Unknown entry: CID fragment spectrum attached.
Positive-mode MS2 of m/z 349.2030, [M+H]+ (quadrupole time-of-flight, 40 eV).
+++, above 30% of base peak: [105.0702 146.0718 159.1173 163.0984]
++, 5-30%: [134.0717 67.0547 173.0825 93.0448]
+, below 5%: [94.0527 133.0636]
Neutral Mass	348.1950
Formula	C21H24N4O
Smiles	Cc1cccc(C2(C(=O)NCCc3nnc4ccccn34)CCCC2)c1
Name	1-(3-methylphenyl)-N-(2-{[1,2,4]triazolo[4,3-a]pyridin-3-yl}ethyl)cyclopentane-1-carboxamide
